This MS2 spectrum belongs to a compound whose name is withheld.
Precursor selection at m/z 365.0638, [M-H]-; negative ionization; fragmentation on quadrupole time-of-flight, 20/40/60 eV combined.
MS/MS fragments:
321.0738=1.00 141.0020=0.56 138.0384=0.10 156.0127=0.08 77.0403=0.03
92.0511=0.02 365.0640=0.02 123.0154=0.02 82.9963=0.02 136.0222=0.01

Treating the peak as [M-H]- leaves a neutral of 365.0638 + 1.0073 = 366.0711 Da.
How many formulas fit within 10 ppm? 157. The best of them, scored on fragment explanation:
C14H12F2N6O2S +0.1 ppm, 100%
C10H17F3N2O7S +0.6 ppm, 100%
C16H18N2O4S2 +0.8 ppm, 100%
C9H15F4N4O5P -1.5 ppm, 100%
C12H14F3N4O4P +1.6 ppm, 100%
Rather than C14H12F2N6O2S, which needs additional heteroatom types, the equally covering C16H18N2O4S2 is selected (+0.8 ppm, RDBE 9).
Product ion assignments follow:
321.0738 C15H17N2O2S2-, loss of carbon dioxide (CO2)
156.0127 C6H6NO2S-, loss of C10H11NO2S
141.0020 C6H5O2S-, loss of C10H12N2O2S
138.0384 C7H8NS-, loss of C9H9NO4S
77.0403 C6H5-, loss of C10H12N2O4S2
Correct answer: O=C(O)c1sccc1CN1CCN(S(=O)(=O)c2ccccc2)CC1 with formula C16H18N2O4S2
